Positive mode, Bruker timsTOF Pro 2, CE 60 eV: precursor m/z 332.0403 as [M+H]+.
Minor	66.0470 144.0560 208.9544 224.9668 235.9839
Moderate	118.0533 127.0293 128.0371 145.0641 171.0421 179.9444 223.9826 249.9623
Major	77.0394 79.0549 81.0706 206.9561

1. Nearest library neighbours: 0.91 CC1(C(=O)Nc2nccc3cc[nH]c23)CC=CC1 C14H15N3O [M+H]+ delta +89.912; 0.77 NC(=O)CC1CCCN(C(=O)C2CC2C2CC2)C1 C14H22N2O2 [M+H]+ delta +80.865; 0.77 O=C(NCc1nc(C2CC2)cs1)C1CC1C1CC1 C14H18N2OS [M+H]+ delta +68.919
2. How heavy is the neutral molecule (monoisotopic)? 331.0320
3. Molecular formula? C15H14BrN3O
4. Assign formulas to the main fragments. 206.9561 C8H4BrN2+; 81.0706 C6H9+; 79.0549 C6H7+
5. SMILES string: C=C1CC(C)(C(=O)Nc2ccc3cc(Br)cnc3n2)C1
